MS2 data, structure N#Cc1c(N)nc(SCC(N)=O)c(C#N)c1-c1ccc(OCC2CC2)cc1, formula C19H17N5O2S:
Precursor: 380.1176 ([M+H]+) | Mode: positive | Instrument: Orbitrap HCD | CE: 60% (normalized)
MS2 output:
strong (>30%): 55.0540 [C4H7+] 254.0384 281.0497 [C14H9N4OS+]
medium (5-30%): 237.0120 248.0688 252.0233 [C13H6N3OS+] 263.0392 [C14H7N4S+] 264.0231 [C14H6N3OS+] 280.0417
weak (<5%): 253.0538 [C13H9N4S+]
